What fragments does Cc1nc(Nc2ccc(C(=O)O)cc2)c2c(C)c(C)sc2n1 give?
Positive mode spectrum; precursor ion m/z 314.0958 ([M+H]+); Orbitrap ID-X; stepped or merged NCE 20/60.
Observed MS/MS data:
(92.049, 2) (C6H6N+);(120.044, 3) (C7H6NO+);
(126.037, 7);(150.037, 9);
(152.040, 4);(152.053, 6);
(162.055, 2);(177.048, 39) (C9H9N2S+);
(270.106, 3) (C15H16N3S+);(273.069, 7);
(314.096, 100) (C16H16N3O2S+)
